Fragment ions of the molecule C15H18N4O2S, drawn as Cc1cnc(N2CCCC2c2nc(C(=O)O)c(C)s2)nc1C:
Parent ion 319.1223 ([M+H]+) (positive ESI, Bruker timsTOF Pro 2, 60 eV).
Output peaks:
dominant (> 30 %):
161.095,176.119 [C10H14N3+]
intermediate (5–30 %):
80.050,107.061 [C6H7N2+],124.088 [C6H10N3+],147.093 [C9H11N2+],159.093 [C10H11N2+],160.088 [C9H10N3+],174.103 [C10H12N3+]
minor (≤ 5 %):
78.035 [C5H4N+],109.077 [C6H9N2+],135.092 [C8H11N2+],136.088 [C7H10N3+],148.089,149.108 [C9H13N2+]
Ion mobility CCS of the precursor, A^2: 169.7
